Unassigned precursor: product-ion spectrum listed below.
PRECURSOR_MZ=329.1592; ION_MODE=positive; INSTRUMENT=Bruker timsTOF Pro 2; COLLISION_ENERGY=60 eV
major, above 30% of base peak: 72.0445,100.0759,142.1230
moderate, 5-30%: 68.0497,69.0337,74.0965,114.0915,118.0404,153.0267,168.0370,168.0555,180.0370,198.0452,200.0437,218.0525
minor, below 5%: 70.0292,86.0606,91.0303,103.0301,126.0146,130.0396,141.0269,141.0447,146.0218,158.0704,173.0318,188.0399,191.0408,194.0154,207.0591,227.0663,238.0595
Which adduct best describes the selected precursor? [M+H]+. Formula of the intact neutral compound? C15H19F3N4O. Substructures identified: amide; aniline nitrogen; nitrile; pyridine; trifluoromethyl. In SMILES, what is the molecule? CCN(CC)C(=O)CCCNc1nc(C(F)(F)F)ccc1C#N.
